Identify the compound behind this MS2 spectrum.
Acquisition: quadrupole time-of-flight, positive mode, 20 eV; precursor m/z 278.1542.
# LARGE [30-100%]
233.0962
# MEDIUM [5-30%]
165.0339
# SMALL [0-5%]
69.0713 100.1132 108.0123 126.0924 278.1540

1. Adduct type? [M+H]+
2. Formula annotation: C11H23N3O3S
3. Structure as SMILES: CCNS(=O)(=O)CCNC(=O)N(C)CC1CCC1
